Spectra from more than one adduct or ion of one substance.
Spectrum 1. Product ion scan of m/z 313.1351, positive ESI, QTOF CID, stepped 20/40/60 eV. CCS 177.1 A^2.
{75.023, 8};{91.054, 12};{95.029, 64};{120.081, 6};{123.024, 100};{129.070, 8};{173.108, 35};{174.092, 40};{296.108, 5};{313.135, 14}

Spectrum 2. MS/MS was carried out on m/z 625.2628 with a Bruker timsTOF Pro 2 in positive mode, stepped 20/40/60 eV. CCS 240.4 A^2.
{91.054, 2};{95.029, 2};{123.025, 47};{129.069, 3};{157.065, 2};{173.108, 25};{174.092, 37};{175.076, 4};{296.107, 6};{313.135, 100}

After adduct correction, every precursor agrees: 312.1278 from 313.1351 as [M+H]+; 312.1278 from 625.2628 as [2M+H]+.
- State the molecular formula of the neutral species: C18H17FN2O2
- Fragment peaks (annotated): from the [2M+H]+ precursor, 313.135 C18H18FN2O2+; 174.092 C11H12NO+; 173.108 C11H13N2+; 123.025 C7H4FO+
- Propose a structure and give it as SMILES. O=C1CCC(NC(=O)c2cccc(F)c2)C(c2ccccc2)N1
- What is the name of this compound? rac-3-fluoro-N-[(2R,3S)-6-oxo-2-phenylpiperidin-3-yl]benzamide
